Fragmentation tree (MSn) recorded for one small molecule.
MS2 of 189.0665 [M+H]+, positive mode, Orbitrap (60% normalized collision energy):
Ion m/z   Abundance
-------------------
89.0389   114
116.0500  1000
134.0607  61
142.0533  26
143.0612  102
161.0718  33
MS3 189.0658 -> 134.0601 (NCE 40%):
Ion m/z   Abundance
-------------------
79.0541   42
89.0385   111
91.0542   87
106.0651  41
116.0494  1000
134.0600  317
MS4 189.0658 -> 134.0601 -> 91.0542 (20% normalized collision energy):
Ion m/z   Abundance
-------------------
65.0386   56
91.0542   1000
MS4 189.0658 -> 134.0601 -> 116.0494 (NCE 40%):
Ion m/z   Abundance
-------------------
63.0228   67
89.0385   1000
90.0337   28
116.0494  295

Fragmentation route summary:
C10H9N2O2+ -(C2HNO)-> C8H8NO+ -(CHNO)-> C7H7+
C10H9N2O2+ -(C2HNO)-> C8H8NO+ -(H2O)-> C8H6N+
{"formula": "C10H8N2O2", "name": "4-aminoisoquinoline-3-carboxylic acid", "smiles": "Nc1c(C(=O)O)ncc2ccccc12"}
